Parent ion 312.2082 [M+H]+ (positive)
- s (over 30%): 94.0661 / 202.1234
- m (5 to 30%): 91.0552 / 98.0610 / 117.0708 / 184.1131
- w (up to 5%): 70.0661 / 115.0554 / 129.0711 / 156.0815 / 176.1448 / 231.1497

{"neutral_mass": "311.1998", "formula": "C19H25N3O", "precursor_ion": "C19H26N3O+", "rdbe": "9", "smiles": "Cn1cccc1CNC(=O)N1CCCC1CCc1ccccc1", "instrument": "Bruker timsTOF Pro 2", "collision_energy": "stepped 20/40/60 eV"}
